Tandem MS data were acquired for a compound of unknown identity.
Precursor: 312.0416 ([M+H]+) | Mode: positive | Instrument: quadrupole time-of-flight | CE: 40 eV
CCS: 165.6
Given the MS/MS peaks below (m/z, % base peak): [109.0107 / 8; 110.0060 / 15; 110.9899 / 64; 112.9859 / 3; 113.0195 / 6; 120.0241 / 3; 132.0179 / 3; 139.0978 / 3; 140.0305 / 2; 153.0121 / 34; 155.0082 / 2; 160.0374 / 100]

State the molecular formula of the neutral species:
C13H8F3N3OS
Can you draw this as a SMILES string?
Fc1cc(F)c(NCc2nnc(-c3cccs3)o2)cc1F
